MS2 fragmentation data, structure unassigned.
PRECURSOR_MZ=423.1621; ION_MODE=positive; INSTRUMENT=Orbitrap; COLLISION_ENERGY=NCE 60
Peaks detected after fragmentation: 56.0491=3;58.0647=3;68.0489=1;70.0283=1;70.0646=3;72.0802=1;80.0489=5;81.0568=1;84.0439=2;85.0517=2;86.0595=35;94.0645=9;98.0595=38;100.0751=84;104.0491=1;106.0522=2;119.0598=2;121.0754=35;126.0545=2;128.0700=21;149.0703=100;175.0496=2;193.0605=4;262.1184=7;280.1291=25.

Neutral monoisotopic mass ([M+H]+): 423.1621 - 1.0073 = 422.1548 Da
Taking C20H21F3N4O3 from the 102 candidates at 5 ppm (-4.1 ppm error, RDBE 11).
Annotated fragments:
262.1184 C13H16N3O3+, loss of C7H6F3N
149.0703 C8H9N2O+, loss of C12H13F3N2O2
121.0754 C7H9N2+, loss of C13H13F3N2O3
100.0751 C5H10NO+, loss of C15H12F3N3O2; methylene-morpholinium
98.0595 C5H8NO+, loss of C15H14F3N3O2
94.0645 C6H8N+, loss of C14H14F3N3O3
86.0595 C4H8NO+, loss of C16H14F3N3O2
Identified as O=C(Cn1nc(C(=O)N2CCOCC2)cc1C1CC1)Nc1cccc(C(F)(F)F)c1 (molecular formula C20H21F3N4O3).
